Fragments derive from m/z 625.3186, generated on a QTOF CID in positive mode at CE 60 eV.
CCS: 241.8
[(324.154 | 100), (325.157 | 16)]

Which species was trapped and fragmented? [2M+Na]+. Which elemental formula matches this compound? C14H19N7O. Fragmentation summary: 324.154 C14H19N7NaO+.
